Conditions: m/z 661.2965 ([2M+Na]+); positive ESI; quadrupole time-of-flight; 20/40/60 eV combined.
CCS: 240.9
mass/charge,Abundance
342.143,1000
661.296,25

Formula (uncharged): C16H21N3O4. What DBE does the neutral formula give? 8.
